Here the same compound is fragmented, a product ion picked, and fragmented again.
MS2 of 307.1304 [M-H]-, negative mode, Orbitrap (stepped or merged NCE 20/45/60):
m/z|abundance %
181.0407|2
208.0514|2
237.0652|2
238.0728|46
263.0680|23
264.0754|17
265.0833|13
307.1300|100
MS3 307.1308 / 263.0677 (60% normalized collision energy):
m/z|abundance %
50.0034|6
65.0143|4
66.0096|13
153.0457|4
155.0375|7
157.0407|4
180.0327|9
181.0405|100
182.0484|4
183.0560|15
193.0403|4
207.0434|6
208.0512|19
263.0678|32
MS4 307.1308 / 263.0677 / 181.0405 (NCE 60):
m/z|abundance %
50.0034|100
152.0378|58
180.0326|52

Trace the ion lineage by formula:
C16H15N6O-, minus C3H8 gives C13H7N6O-
formula: C16H16N6O
smiles: c1c(-c2nn(C(C)C)c3ncnc(N)c23)[nH]c2ccc(O)cc12
